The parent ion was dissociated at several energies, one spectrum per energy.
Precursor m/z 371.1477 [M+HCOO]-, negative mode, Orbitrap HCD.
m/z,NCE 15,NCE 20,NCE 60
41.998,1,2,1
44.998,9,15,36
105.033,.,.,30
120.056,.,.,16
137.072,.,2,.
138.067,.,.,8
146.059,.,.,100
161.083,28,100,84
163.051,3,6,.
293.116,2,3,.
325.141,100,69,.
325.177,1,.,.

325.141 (C16H17N6O2-) is most intense at low collision energy but is overtaken by 146.059 (C7H6N4-) at high collision energy.
{"fragments": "325.141 C16H17N6O2-, 161.083 C8H9N4-, 146.059 C7H6N4-, 120.056 C6H6N3-", "formula": "C16H18N6O2", "smiles": "COc1ncccc1CNC(=O)Nc1cnc2c(c1)c(C)nn2C"}
